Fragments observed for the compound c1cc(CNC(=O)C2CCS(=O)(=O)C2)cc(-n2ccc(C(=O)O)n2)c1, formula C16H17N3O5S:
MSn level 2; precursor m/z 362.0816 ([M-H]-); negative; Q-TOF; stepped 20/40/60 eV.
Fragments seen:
318.093 100 C15H16N3O3S-
252.115 31 C15H14N3O-
362.082 20 C16H16N3O5S-
254.131 18 C15H16N3O-
226.099 13 C13H12N3O-
90.986 13 C2H3O2S-
198.068 4 C11H8N3O-
170.072 3 C10H8N3-
143.062 3 C9H7N2-
